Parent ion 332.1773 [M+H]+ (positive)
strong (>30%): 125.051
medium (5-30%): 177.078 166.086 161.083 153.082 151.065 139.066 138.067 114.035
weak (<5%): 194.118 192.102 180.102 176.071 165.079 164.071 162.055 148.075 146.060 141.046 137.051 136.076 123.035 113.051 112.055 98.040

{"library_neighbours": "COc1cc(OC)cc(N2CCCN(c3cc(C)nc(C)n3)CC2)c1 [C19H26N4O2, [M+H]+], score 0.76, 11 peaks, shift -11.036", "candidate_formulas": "C20H26ClNO (-0.8 ppm), C18H22FN3O2 (+1.3 ppm), C15H23F2N3O3 (-2.2 ppm), C21H21N3O (+4.7 ppm), C10H21N9O4 (-4.9 ppm); 18 CHNOPSFCl formulas within 5 ppm", "formula": "C18H22FN3O2", "groups": "methoxy, aniline nitrogen, benzene ring, pyridine, aryl fluoride", "smiles": "C1CN(c2cc(OC)cc(OC)c2)CCN(c2cccc(F)n2)C1", "instrument": "Orbitrap ID-X", "collision_energy": "60% (normalized)"}
